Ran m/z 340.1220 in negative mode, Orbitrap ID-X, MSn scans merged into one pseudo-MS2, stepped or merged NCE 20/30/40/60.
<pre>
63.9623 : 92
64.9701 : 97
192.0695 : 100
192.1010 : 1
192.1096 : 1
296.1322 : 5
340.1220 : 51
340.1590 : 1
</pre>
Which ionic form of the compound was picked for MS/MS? [M-H]-
So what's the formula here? C16H23NO5S
What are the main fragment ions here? 296.1322 C15H22NO3S-; 192.0695 C7H14NO3S-; 64.9701 HO2S-; 63.9623 O2S-
Candidate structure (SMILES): C1CCC(CN(C)S(=O)(=O)c2cc(C(=O)O)cc(C)c2C)CO1
